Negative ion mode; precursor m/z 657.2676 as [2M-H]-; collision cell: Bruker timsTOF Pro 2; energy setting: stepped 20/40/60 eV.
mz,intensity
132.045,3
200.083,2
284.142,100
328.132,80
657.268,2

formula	C17H19N3O4
smiles	O=C(O)Cc1cccc(NC(=O)c2ccn(C3CCOCC3)n2)c1
